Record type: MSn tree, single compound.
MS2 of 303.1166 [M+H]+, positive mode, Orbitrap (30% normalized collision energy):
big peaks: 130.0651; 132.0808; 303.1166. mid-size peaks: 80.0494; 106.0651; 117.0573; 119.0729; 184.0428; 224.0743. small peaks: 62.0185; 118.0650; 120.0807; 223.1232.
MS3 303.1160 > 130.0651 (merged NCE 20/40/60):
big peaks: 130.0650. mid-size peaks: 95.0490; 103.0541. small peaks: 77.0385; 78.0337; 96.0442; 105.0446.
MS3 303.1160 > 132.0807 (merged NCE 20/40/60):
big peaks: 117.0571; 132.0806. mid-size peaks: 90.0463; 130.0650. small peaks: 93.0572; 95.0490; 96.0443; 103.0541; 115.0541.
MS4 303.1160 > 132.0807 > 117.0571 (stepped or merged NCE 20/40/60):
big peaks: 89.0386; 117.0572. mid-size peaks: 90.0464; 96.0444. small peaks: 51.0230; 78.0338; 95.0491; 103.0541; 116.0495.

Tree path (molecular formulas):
C16H19N2O2S+ -(C7H11NO2S)-> C9H8N+
C16H19N2O2S+ -(C7H9NO2S)-> C9H10N+ -(CH3)-> C8H7N+
FORMULA: C16H18N2O2S
SMILES: CS(=O)(=O)c1ccccc1N1CCCC1c1cccnc1
